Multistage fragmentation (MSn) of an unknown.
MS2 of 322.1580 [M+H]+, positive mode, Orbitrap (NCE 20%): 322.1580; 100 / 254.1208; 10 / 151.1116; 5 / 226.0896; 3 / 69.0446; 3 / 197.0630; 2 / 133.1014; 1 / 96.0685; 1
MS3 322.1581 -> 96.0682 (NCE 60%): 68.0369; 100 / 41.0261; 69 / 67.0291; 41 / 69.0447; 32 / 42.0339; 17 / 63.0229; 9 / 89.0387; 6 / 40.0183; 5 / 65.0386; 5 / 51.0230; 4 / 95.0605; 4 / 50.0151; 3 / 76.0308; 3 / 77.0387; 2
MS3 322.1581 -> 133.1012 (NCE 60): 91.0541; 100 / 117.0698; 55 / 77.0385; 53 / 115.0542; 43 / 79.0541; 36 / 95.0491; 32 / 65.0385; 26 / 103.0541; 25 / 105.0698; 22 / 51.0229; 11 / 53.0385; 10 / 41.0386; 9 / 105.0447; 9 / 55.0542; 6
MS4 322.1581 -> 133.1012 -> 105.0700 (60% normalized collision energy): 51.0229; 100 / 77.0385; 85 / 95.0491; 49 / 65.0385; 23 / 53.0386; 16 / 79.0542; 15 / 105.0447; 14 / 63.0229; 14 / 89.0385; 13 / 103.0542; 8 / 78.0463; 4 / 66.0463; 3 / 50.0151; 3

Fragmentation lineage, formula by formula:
C16H24N3O2S+ -(C11H16NO2S)-> C5H8N2+
C16H24N3O2S+ -(C6H11N3O2S)-> C10H13+ -(C2H4)-> C8H9+
formula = C16H23N3O2S
smiles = Cc1cc(C)c(C)c(S(=O)(=O)NCCCn2ccnc2)c1C
